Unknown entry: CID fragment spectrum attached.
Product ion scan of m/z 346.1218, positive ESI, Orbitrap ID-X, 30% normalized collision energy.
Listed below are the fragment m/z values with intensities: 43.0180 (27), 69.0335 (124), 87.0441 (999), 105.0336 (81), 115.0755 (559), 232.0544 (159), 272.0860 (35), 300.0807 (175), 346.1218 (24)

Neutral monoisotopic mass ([M+H]+): 346.1218 - 1.0073 = 345.1145 Da
Mass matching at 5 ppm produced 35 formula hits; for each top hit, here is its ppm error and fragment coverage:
C17H19N3O3S -0.5 ppm, 100%
C16H21ClFNO4 +0.6 ppm, 100%
C15H21FNO5P +1.1 ppm, 100%
C14H17F2N3O5 +2.6 ppm, 100%
C12H14F3N7O2 -4.6 ppm, 100%
The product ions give C17H19N3O3S and C14H17F2N3O5 the same support; formula: C17H19N3O3S (-0.5 ppm, RDBE 10).
Reading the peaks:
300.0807 C15H14N3O2S+, loss of ethanol (C2H6O)
272.0860 C14H14N3OS+, loss of C3H6O2
232.0544 C11H10N3OS+, loss of C6H10O2
115.0755 C6H11O2+, loss of C11H9N3OS
105.0336 C7H5O+, loss of C10H15N3O2S; benzoyl
87.0441 C4H7O2+, loss of C13H13N3OS
69.0335 C4H5O+, loss of C13H15N3O2S
Fragment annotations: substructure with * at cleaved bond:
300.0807 *C(=O)CCCSc1ccc(NC(=O)c2ccccc2)nn1
272.0860 *CCCSc1ccc(NC(=O)c2ccccc2)nn1
232.0544 *Sc1ccc(NC(=O)c2ccccc2)nn1
115.0755 *CCCC(=O)OCC
Match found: C17H19N3O3S / c1(C(=O)Nc2ccc(SCCCC(=O)OCC)nn2)ccccc1
